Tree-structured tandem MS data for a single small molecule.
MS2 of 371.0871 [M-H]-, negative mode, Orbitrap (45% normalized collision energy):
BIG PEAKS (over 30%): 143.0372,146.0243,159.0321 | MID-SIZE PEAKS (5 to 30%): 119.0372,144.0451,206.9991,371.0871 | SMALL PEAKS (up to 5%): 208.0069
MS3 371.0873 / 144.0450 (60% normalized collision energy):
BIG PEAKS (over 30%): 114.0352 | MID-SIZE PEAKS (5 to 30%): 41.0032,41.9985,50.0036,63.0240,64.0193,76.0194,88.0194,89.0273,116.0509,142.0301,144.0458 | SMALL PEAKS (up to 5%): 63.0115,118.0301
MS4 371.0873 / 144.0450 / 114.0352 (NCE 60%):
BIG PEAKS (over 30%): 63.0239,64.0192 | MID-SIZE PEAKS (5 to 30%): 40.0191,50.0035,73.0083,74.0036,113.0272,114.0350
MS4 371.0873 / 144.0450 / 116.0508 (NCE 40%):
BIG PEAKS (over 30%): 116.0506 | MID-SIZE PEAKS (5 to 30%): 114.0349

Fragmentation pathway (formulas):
C19H16FN2O3S-, minus C10H10FNO2S gives C9H6NO-, minus CH2O gives C8H4N-
C19H16FN2O3S-, minus C10H10FNO2S gives C9H6NO-, minus CO gives C8H6N-
- Proposed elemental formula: C19H17FN2O3S
- Resolved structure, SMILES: Cc1cc(F)cc2c1CN(S(=O)(=O)c1ccc3[nH]c(=O)ccc3c1)CC2
